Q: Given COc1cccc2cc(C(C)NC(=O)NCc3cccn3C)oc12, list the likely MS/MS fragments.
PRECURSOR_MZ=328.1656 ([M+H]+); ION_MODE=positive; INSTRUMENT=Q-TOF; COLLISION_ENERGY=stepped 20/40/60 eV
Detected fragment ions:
strong (>30%): 94.0655
medium (5-30%): 109.0455 160.0528 175.0762
weak (<5%): 82.0659 115.0548
